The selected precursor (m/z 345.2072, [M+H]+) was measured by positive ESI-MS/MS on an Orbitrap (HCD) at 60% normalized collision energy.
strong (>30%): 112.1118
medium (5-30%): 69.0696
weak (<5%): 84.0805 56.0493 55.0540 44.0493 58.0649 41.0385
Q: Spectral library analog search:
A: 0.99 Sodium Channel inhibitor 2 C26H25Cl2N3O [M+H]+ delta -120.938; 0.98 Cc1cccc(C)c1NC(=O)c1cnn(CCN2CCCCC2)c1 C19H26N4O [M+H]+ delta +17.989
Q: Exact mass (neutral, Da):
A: 344.2001
Q: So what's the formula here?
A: C22H24N4
Q: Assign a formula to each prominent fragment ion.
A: 112.1118 C7H14N+, 84.0805 C5H10N+, 69.0696 C5H9+
Q: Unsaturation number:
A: 13
Q: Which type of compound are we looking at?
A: Azoles
Q: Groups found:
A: tertiary amine; benzene ring; piperidine; imidazole
Q: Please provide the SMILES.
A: c1ccc(-c2cn3c4ccccc4nc3n2CCN2CCCCC2)cc1
